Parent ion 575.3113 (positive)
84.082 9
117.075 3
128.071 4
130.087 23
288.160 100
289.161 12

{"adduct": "[2M+H]+", "formula": "C17H21NO3", "fragments": "288.160 C17H22NO3+, 130.087 C6H12NO2+, 128.071 C6H10NO2+, 84.082 C5H10N+", "name": "3-methyl-1-(5-phenylpent-4-enoyl)pyrrolidine-3-carboxylic acid", "smiles": "C1CC(C)(C(=O)O)CN1C(=O)CCC=Cc1ccccc1", "instrument": "Bruker timsTOF Pro 2", "collision_energy": "40 eV", "ccs": "239.8"}
